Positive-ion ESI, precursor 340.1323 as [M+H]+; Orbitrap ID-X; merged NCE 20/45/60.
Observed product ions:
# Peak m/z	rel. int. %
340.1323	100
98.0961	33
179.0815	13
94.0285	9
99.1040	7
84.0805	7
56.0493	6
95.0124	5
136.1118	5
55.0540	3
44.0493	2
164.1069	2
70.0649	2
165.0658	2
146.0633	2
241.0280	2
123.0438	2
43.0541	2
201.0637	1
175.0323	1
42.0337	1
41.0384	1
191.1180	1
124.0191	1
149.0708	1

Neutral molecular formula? C15H21N3O4S. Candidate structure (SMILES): CC1CCN(S(=O)(=O)c2ccc(-c3nnc(C(C)C)o3)o2)CC1. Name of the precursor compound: 4-METHYL-1-({5-[5-(PROPAN-2-YL)-1,3,4-OXADIAZOL-2-YL]FURAN-2-YL}SULFONYL)PIPERIDINE.
